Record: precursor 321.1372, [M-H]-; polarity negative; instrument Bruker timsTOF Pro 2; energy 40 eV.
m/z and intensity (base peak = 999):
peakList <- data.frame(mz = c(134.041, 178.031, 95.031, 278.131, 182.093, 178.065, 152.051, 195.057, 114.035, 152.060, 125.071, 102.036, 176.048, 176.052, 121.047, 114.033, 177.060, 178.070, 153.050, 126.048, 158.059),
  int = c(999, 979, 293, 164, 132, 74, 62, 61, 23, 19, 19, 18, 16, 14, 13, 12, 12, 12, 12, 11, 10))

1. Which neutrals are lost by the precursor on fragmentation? CHNO (isocyanic acid) to 278.131
2. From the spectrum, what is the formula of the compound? C15H19FN4O3
3. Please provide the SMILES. NC(=O)N1CCCN(C(=O)CNC(=O)c2cccc(F)c2)CC1
4. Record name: 4-{2-[(3-fluorophenyl)formamido]acetyl}-1,4-diazepane-1-carboxamide
